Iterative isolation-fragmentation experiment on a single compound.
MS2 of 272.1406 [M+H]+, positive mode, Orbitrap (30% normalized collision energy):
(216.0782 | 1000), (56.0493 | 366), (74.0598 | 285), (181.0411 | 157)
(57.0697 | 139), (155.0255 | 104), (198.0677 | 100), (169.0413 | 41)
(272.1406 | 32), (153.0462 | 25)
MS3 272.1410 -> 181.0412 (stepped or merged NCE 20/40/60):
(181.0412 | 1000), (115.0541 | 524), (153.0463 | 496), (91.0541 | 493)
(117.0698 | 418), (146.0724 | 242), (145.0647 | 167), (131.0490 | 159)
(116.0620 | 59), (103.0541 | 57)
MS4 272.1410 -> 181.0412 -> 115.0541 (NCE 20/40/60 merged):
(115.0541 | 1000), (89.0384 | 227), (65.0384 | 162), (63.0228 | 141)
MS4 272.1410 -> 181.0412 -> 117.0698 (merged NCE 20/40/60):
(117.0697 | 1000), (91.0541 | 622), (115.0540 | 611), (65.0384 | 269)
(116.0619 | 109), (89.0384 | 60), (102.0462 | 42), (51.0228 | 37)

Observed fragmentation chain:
C14H23ClNO2+ -(C4H13NO)-> C10H10ClO+ -(CH3ClO)-> C9H7+
C14H23ClNO2+ -(C4H13NO)-> C10H10ClO+ -(CHClO)-> C9H9+
Formula: C14H22ClNO2
Proposed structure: Cc1ccc(Cl)c(OCC(O)CNC(C)(C)C)c1
Name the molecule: Bupranolol
